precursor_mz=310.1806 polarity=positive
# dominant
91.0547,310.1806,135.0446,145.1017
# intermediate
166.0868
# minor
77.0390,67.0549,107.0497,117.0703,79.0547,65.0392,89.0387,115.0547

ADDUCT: [M+H]+
NEUTRAL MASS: 309.1729
CANDIDATE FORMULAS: C20H23NO2 (+1.4 ppm), C15H26F3NS (-1.6 ppm), C9H23N7O5 (-8.9 ppm), C13H28NO5P (+9.1 ppm); 21 CHNOPSFCl formulas within 10 ppm
FORMULA: C20H23NO2
PRECURSOR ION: C20H24NO2+
FRAGMENTS: 166.0868 C9H12NO2+, 145.1017 C11H13+, 135.0446 C8H7O2+, 91.0547 C7H7+, 77.0390 C6H5+
SMILES: CN(Cc1cccc(C(=O)O)c1)C1CCCC1c1ccccc1
INSTRUMENT: Bruker timsTOF Pro 2
COLLISION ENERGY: 20/40/60 eV combined
CCS: 170.5
